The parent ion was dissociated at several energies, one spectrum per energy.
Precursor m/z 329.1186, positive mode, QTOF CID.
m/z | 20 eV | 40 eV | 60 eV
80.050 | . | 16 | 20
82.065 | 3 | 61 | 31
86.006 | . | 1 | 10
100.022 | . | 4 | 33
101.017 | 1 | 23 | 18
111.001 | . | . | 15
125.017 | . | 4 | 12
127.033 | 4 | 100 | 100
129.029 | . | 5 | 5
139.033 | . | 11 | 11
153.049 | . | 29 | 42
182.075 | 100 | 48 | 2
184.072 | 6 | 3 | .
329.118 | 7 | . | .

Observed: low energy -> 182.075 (C8H12N3S+) base peak; high energy -> 127.033 (C5H7N2S+) base peak.
Question: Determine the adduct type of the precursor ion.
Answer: [M+H]+
Question: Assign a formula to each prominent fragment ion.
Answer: 182.075 C8H12N3S+; 153.049 C7H9N2S+; 139.033 C6H7N2S+; 127.033 C5H7N2S+; 125.017 C5H5N2S+; 111.001 C4H3N2S+; 101.017 C3H5N2S+; 86.006 C3H4NS+
Question: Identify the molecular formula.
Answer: C15H16N6OS
Question: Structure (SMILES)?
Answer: c1ccc(-c2noc(CN3CCN(c4nccs4)CC3)n2)nc1
